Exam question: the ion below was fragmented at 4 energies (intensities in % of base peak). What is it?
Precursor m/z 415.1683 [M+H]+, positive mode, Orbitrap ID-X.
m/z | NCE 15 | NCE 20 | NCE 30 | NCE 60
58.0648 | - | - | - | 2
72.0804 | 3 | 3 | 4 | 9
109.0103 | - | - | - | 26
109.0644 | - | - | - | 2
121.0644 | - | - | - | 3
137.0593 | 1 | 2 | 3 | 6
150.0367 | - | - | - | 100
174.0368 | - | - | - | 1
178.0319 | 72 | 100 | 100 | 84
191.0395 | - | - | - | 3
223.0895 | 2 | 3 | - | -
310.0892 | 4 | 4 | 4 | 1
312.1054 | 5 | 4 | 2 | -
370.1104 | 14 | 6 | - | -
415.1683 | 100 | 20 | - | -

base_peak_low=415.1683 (C22H27N2O4S+); base_peak_high=150.0367 (C8H8NS+)
1. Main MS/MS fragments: 370.1104 C20H20NO4S+, 178.0319 C9H8NOS+, 150.0367 C8H8NS+, 109.0103 C6H5S+
2. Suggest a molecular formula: C22H26N2O4S
3. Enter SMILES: COc1ccc(C2Sc3ccccc3N(CCN(C)C)C(=O)C2OC(C)=O)cc1
4. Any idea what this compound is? diltiazem
